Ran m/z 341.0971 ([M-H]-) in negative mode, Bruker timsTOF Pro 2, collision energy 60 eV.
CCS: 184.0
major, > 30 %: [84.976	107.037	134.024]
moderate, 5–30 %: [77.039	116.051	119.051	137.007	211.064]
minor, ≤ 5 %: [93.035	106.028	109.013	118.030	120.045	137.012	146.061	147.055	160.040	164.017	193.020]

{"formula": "C18H18N2O3S", "smiles": "N(C(=O)C1CSCN1C(=O)c1ccccc1)c1ccc(OC)cc1", "name": "(4R)-3-benzoyl-N-(4-methoxyphenyl)-1,3-thiazolidine-4-carboxamide"}
